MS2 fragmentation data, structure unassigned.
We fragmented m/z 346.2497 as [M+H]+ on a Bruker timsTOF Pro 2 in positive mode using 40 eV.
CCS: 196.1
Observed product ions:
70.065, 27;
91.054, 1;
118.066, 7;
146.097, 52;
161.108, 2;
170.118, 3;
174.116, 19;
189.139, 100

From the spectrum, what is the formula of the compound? C20H31N3O2. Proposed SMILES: COC1CCN(C(=O)CCN2CCN(c3cccc(C)c3)CC2)CC1.
